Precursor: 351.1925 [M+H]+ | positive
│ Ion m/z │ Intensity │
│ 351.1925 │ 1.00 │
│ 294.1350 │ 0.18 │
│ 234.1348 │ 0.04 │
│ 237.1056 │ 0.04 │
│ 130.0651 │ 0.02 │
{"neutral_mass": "350.1855", "candidate_formulas": "C11H23F5N6O (-0.4 ppm), C19H22N6O (-0.8 ppm), C17H32FO2PS (+2.2 ppm), C18H35ClS2 (-4.7 ppm); 22 CHNOPSFCl formulas within 5 ppm", "formula": "C19H22N6O", "precursor_ion": "C19H23N6O+", "fragments": "294.1350 C16H16N5O+; 234.1348 C11H16N5O+", "smiles": "CN1CCN(c2cc(NC(=O)Cn3ccc4ccccc43)ncn2)CC1", "instrument": "Orbitrap ID-X", "collision_energy": "20% (normalized)"}
